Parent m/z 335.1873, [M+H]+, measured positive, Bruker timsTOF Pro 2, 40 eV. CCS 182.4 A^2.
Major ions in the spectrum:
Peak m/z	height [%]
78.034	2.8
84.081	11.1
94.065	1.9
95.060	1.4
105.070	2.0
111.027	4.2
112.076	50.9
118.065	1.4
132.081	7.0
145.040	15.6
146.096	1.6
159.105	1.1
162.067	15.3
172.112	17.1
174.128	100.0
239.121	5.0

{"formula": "C20H22N4O", "smiles": "CC(Nc1cc(=O)n2ccccc2n1)c1cccc(N2CCCC2)c1", "name": "2-({1-[3-(pyrrolidin-1-yl)phenyl]ethyl}amino)-4H-pyrido[1,2-a]pyrimidin-4-one"}
